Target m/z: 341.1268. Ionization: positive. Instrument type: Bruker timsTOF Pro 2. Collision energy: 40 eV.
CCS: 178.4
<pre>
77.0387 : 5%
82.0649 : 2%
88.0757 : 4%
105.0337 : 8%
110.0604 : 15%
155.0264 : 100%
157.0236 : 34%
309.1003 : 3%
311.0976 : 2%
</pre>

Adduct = [M+H]+
Formula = C16H21ClN2O4
Name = N-[(3-chloro-4-methoxyphenyl)methyl]-1-(2-methoxyethyl)-5-oxopyrrolidine-3-carboxamide
Smiles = COCCN1CC(C(=O)NCc2ccc(OC)c(Cl)c2)CC1=O
